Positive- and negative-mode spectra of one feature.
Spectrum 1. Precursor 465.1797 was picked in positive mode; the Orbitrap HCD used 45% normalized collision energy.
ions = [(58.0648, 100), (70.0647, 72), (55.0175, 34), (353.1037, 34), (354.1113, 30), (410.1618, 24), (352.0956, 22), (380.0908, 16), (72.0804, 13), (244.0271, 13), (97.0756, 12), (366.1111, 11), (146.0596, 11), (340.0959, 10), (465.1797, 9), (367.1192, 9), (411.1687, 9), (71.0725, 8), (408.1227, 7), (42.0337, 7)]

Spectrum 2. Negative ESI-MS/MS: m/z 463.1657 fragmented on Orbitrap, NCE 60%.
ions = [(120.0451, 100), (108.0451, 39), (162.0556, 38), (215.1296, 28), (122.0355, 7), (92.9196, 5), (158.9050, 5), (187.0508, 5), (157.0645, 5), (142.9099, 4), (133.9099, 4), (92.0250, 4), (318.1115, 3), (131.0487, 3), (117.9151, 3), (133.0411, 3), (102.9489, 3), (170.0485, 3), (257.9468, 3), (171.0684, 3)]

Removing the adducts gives 464.1724 from 465.1797 as [M+H]+, 464.1730 from 463.1657 as [M-H]-.
- Best-fit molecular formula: C24H25ClN6O2
- For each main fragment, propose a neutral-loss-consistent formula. from the [M-H]- precursor, 318.1115 C15H17ClN5O-, 120.0451 C7H6NO-, 108.0451 C6H6NO-, 92.0250 C4H2N3-
- Which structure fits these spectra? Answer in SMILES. C=CC(=O)Nc1cccc(Oc2nc(Nc3ccc(N4CCN(C)CC4)cc3)ncc2Cl)c1
